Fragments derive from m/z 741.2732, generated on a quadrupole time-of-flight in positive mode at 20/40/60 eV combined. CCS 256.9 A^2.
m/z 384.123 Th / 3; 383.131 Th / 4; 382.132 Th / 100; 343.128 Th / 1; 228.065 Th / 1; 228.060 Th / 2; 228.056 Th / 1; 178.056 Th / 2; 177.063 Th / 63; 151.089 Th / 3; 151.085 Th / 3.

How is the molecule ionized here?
[2M+Na]+
What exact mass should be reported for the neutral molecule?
359.1416
Neutral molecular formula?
C17H21N5O2S
Can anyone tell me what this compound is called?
3-[5-(3,5-dimethylphenyl)-1,3,4-thiadiazol-2-yl]-1-(1-methyl-6-oxopiperidin-3-yl)urea
Write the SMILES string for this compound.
Cc1cc(C)cc(-c2nnc(NC(=O)NC3CCC(=O)N(C)C3)s2)c1
